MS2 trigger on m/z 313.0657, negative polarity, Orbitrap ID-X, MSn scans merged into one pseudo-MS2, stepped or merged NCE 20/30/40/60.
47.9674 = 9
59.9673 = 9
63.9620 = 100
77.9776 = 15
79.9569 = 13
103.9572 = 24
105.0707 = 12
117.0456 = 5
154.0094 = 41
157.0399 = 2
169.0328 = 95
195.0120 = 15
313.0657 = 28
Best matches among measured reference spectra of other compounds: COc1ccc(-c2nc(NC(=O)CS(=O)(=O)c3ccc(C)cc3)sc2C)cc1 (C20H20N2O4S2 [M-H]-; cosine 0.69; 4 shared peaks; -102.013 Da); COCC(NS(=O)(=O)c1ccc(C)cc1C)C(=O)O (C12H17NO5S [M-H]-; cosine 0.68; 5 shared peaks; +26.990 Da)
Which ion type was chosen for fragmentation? [M-H]-
neutral_monoisotopic_mass: 314.0725
Candidate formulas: C8H16ClFN6O2S (+0.6 ppm), C12H17ClF2O5 (-0.9 ppm), C16H14N2O3S (+1.5 ppm); 36 CHNOPSFCl formulas within 5 ppm
MolecularFormula: C16H14N2O3S
Can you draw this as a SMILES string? N#Cc1ccc(NC(=O)CS(=O)(=O)Cc2ccccc2)cc1
